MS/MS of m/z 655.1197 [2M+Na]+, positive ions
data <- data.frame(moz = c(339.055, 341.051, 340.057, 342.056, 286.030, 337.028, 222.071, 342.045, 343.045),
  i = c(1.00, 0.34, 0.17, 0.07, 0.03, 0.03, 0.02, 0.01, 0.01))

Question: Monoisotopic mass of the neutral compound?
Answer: 316.0648
Question: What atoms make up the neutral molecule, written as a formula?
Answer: C13H17ClN2O3S
Question: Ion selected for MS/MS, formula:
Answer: C26H34Cl2N4NaO6S2+
Question: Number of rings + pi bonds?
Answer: 6
Question: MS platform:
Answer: Bruker timsTOF Pro 2
Question: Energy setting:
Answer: 40 eV
Question: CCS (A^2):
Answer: 240.4
